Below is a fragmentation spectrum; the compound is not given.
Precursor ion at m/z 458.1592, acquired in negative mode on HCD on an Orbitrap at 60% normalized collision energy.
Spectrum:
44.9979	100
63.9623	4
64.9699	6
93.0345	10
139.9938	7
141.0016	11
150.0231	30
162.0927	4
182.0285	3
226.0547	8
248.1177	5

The [M+HCOO]- assignment implies a neutral mass of 458.1592 - 44.9982 = 413.1610 Da.
Of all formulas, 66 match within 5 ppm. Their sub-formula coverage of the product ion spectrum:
C12H28N7O5PS -0.1 ppm, 100%
C17H22F3N7S +0.1 ppm, 100%
C13H28ClN7O4S -0.5 ppm, 100%
C18H27N3O6S -2.6 ppm, 100%
Same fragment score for C18H27N3O6S and C17H22F3N7S; reported formula C18H27N3O6S (error -2.6 ppm, RDBE 7).
Product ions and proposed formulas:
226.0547 C10H12NO3S-, loss of C9H16N2O5
150.0231 C4H8NO3S-, loss of C15H20N2O5
141.0016 C6H5O2S-, loss of C13H23N3O6
139.9938 C6H4O2S-, loss of C13H24N3O6
64.9699 HO2S-, loss of C19H27N3O6
Annotated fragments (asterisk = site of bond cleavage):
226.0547 *c1ccc(S(=O)(=O)N2CCOCC2)cc1*
150.0231 *S(=O)(=O)N1CCOCC1
The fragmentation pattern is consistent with c1(S(=O)(=O)N2CCOCC2)ccc(OC)c(C(=O)NCCN2CCOCC2)c1, formula C18H27N3O6S.
